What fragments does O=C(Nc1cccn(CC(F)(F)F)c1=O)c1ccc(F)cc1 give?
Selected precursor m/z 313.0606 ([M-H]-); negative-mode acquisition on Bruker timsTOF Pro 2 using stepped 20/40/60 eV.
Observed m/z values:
minor [0-5%]: 253.0421 [C14H6FN2O2-] 225.0468 [C13H6FN2O-] 199.0681 [C12H8FN2-] 150.0234 [C7H3FN2O-] 130.0168 [C7H2N2O-] 122.0297 108.0262 | intermediate [5-30%]: 229.0586 [C13H7F2N2-] 209.0527 | dominant [30-100%]: 313.0609 [C14H9F4N2O2-] 293.0547 [C14H8F3N2O2-] 273.0485 [C14H7F2N2O2-]
Collision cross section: 165.7
